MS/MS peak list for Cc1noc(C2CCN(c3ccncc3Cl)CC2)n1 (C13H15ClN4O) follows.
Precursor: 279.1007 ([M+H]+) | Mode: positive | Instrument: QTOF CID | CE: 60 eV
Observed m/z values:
78.034 ... 0.313 | 83.024 ... 0.368 | 93.045 ... 0.112 | 105.045 ... 0.190 | 111.995 ... 0.100 |
113.003 ... 0.475 | 114.011 ... 0.458 | 119.061 ... 0.137 | 127.019 ... 0.365 | 131.061 ... 0.145 |
141.022 ... 1.000 | 153.021 ... 0.083 | 155.038 ... 0.082 | 161.108 ... 0.098 | 167.037 ... 0.078
